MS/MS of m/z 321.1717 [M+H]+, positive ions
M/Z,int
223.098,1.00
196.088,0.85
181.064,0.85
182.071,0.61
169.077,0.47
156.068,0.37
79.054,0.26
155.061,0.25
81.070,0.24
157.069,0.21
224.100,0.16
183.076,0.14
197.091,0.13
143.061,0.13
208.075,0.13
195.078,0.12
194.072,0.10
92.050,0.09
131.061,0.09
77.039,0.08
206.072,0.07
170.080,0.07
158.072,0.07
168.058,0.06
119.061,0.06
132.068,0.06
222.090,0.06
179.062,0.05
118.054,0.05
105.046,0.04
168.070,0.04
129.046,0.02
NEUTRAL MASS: 320.1637
FORMULA: C19H20N4O
FRAGMENTS: 223.098 C13H11N4+; 196.088 C12H10N3+; 79.054 C6H7+
DIAGNOSTIC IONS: 77.039 = phenyl
SMILES: Cc1cc(NC2CCC(O)CC2)n2c(nc3ccccc32)c1C#N
INSTRUMENT: Bruker timsTOF Pro 2
COLLISION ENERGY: 60 eV
CCS: 182.6
